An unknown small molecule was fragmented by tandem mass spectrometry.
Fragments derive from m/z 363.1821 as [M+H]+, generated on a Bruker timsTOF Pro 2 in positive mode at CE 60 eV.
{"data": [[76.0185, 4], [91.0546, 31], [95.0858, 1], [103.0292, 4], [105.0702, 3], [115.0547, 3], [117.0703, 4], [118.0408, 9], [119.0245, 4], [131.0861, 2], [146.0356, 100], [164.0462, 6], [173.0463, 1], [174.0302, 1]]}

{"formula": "C21H22N4O2", "rdbe": "13", "groups": "amide; benzene ring; pyridine; pyrimidine", "name": "4-oxo-N-[(4-phenylcyclohexyl)methyl]-3H,4H-pyrido[3,4-d]pyrimidine-6-carboxamide", "smiles": "O=C(NCC1CCC(c2ccccc2)CC1)c1cc2c(=O)[nH]cnc2cn1"}
